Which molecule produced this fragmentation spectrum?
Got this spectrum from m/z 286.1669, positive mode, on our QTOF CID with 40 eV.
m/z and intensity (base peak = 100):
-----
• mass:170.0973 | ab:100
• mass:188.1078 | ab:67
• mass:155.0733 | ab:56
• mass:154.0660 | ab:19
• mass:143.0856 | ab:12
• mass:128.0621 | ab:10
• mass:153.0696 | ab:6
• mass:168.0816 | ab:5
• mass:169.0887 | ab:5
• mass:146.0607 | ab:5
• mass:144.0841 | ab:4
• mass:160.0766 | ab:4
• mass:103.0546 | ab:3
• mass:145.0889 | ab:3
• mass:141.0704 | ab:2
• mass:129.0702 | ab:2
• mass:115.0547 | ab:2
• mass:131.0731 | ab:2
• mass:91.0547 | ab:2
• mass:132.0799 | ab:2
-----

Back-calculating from [M+H]+, 286.1669 - 1.0073 yields a neutral mass of 285.1596 Da.
Tolerance 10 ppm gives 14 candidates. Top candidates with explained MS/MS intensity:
C12H20FN5O2 -1.7 ppm, 26%
C15H19N5O +2.3 ppm, 98%
C13H24N3O2P -3.5 ppm, 26%
Fragment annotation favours C15H19N5O, with a +2.3 ppm error and RDBE of 9.
Going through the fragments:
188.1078 C12H14NO+, loss of C3H6N4
170.0973 C12H12N+, loss of C3H8N4O
169.0887 C12H11N+, loss of C3H9N4O
168.0816 C12H10N+, loss of C3H10N4O
155.0733 C11H9N+, loss of C4H11N4O
154.0660 C11H8N+, loss of C4H12N4O
146.0607 C9H8NO+, loss of C6H12N4
143.0856 C11H11+, loss of C4H9N5O
128.0621 C10H8+, loss of C5H12N5O
Portions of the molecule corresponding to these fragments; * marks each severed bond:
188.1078 *C(=O)c1cc(C)ccc1N1CCCC1
146.0607 *CNC(=O)c1cc(C)ccc1*
Answer: C15H19N5O, Cc1ccc(N2CCCC2)c(C(=O)NCc2nnc[nH]2)c1
